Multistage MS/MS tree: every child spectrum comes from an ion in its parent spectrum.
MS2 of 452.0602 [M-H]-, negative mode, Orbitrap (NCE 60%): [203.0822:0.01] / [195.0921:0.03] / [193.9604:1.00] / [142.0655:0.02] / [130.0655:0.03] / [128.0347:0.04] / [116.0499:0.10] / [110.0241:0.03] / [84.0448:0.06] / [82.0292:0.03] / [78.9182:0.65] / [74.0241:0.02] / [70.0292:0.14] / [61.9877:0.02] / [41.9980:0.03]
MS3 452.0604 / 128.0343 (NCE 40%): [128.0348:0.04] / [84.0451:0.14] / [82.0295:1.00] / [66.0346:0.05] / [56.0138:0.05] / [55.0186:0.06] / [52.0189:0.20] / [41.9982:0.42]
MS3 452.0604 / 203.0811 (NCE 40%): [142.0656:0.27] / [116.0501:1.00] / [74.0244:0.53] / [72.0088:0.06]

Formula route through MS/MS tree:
C22H19BrN3O3-, minus C11H8BrNO gives C11H11N2O2-
Q: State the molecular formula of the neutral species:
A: C22H20BrN3O3
Q: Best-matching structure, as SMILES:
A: O=C(CCn1ccc2ccc(Br)cc21)NC(Cc1c[nH]c2ccccc12)C(=O)O
